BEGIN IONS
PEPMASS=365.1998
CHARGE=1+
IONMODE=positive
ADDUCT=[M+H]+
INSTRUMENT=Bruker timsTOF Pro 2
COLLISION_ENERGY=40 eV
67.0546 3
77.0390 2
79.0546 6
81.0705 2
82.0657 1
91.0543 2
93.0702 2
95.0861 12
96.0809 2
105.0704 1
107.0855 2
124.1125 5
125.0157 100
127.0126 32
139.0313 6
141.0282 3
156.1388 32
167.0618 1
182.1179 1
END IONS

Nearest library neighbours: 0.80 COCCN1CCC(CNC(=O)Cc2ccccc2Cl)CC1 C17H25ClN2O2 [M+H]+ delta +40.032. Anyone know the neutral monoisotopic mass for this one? 364.1918. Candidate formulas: C20H29ClN2O2 (+2.1 ppm), C18H34ClO3P (-2.4 ppm), C26H24N2 (-3.9 ppm), C15H30Cl2N6 (+4.5 ppm); 47 CHNOPSFCl formulas within 10 ppm. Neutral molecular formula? C20H29ClN2O2. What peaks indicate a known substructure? 125.0157 = chlorobenzyl, 91.0543 = benzyl/tropylium. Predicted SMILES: COCC1(C2CCC2)CN(C(=O)NC(c2ccccc2Cl)C(C)C)C1. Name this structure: N-[1-(2-chlorophenyl)-2-methylpropyl]-3-cyclobutyl-3-(methoxymethyl)azetidine-1-carboxamide.
